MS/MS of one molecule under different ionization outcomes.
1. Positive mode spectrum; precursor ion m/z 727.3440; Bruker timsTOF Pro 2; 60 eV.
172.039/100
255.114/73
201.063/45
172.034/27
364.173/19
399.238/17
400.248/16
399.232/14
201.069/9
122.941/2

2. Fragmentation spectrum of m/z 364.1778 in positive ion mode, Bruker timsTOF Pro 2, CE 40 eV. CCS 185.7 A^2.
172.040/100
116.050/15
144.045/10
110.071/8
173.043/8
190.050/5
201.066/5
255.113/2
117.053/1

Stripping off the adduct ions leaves 363.1684 from 727.3440 as [2M+H]+; 363.1705 from 364.1778 as [M+H]+.
{"formula": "C20H21N5O2", "fragments": "from the [M+H]+ precursor, 201.066 C11H9N2O2+, 172.040 C10H6NO2+, 144.045 C9H6NO+, 116.050 C8H6N+, 110.071 C5H8N3+", "smiles": "CN(c1cccnn1)C1CCN(C(=O)c2coc(-c3ccccc3)n2)CC1", "name": "N-methyl-N-[1-(2-phenyl-1,3-oxazole-4-carbonyl)piperidin-4-yl]pyridazin-3-amine"}
